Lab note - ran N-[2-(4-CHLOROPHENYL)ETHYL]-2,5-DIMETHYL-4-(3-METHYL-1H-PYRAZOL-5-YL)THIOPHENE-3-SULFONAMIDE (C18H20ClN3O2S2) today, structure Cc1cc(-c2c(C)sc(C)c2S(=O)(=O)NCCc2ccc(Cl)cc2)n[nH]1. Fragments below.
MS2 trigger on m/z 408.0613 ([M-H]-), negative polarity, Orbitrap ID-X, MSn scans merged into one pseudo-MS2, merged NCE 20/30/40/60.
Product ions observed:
61.9705 | 23 / 63.9623 | 8 /
77.9655 | 16 / 78.9732 | 37 /
79.9811 | 37 / 146.0196 | 2 /
152.0270 | 6 / 189.0491 | 19 /
205.0439 | 6 / 206.0756 | 2 /
270.0374 | 100 / 408.0613 | 4
